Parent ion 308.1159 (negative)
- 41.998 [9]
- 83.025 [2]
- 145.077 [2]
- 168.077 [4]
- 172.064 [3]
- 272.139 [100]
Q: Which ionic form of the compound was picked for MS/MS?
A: [M+Cl]-
Q: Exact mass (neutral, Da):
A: 273.1477
Q: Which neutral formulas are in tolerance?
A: C8H16FN9O (+1.2 ppm), C10H20ClN7 (-1.4 ppm), C12H23ClF3N (-2.2 ppm), C15H19N3O2 (-4.5 ppm); 6 CHNOPSFCl formulas within 5 ppm
Q: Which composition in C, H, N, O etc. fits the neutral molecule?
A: C15H19N3O2
Q: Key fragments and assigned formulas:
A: 272.139 C15H18N3O2-; 168.077 C7H10N3O2-; 41.998 CNO-
Q: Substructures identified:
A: benzene ring, pyrimidine
Q: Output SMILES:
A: CC(Nc1cc(=O)n(C(C)C)c(=O)[nH]1)c1ccccc1
Q: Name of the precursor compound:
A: Mavacamten
Q: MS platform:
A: Orbitrap ID-X
Q: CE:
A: NCE 15/20/60 merged
